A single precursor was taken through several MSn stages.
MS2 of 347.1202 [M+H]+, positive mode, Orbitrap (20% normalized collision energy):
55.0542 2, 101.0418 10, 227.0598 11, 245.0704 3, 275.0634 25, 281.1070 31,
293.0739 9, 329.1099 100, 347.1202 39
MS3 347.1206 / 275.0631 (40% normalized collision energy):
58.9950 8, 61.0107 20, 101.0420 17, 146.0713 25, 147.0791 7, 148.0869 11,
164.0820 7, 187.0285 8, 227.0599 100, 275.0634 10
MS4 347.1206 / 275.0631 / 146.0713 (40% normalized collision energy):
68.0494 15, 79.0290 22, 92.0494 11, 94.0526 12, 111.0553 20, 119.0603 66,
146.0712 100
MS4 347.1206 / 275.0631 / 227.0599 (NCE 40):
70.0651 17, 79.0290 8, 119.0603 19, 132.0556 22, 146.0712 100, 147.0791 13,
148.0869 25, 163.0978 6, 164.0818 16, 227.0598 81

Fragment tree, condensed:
C13H23N4O3S2+, minus C4H8O gives C9H15N4O2S2+, minus CH7NO2S2 gives C8H8N3+
C13H23N4O3S2+, minus C4H8O gives C9H15N4O2S2+, minus CH4S gives C8H11N4O2S+
Formula: C13H22N4O3S2
Smiles: CSCC(C)(O)CNc1ccc(S(=O)(=O)NCC2CC2)nn1
